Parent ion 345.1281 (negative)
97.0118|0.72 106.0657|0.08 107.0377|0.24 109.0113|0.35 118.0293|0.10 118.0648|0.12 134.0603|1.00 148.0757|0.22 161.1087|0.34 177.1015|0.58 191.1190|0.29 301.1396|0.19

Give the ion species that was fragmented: [M-H]-. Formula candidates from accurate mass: C18H22N2O3S (+0.8 ppm), C11H19FN8O2S (+5.2 ppm), C14H23F4O3P (+9.5 ppm); 76 CHNOPSFCl formulas within 10 ppm. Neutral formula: C18H22N2O3S. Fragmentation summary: 177.1015 C10H13N2O-; 161.1087 C10H13N2-; 134.0603 C8H8NO-; 109.0113 C6H5S-; 97.0118 C5H5S-. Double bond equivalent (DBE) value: 9. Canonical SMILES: C1CN(c2ccccc2OC)CCN1Cc1cc(C(=O)O)sc1C. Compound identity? 4-{[4-(2-methoxyphenyl)piperazin-1-yl]methyl}-5-methylthiophene-2-carboxylic acid. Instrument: Bruker timsTOF Pro 2. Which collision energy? 40 eV. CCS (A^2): 198.3.
